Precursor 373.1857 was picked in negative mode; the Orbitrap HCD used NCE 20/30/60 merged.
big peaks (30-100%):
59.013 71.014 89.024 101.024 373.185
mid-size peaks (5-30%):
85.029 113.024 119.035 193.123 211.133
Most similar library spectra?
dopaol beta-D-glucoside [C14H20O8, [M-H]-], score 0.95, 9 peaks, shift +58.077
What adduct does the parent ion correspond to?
[M-H]-
So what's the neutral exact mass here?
374.1941
Formula:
C18H30O8
Main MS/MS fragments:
89.024 C3H5O3-; 71.014 C3H3O2-; 59.013 C2H3O2-
Are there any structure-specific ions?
113.024 = hexuronic-acid or hexose ring fragment; 59.013 = acetate or sugar cross-ring ion
What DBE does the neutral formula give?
4
Functional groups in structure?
carboxylic acid; alcohol; glycoside
Structure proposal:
C1(O)C(O)C(CO)OC(OC2CCC(CC(=O)O)C2CC=CCC)C1O
Name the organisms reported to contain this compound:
Perilla frutescens
